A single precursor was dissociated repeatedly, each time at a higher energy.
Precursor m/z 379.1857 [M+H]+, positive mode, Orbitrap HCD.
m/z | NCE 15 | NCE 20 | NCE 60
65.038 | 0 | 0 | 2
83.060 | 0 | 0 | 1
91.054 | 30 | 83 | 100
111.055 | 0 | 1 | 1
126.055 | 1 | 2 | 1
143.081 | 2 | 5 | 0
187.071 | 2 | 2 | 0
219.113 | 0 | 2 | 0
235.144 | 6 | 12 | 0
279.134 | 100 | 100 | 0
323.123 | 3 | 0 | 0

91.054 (C7H7+) becomes the base peak at high energy, while 279.134 (C14H19N2O4+) holds that role at low energy.
1. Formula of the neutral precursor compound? C19H26N2O6
2. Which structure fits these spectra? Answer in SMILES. COC(=O)C1CC(NC(=O)OC(C)(C)C)CN1C(=O)OCc1ccccc1
